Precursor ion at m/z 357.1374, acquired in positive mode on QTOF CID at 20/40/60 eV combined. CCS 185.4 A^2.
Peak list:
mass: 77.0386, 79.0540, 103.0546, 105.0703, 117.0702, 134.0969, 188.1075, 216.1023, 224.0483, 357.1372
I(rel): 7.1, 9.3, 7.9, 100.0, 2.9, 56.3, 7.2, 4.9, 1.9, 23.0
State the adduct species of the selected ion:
[M+H]+
Neutral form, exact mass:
356.1292
Identify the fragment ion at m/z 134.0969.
C9H12N+
Which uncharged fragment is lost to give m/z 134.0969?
C11H10ClNO2
Marker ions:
77.0386 = phenyl
Molecular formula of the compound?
C20H21ClN2O2
Proposed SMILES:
c1ccccc1CCN1CC(C(=O)Nc2cccc(Cl)c2C)CC1=O
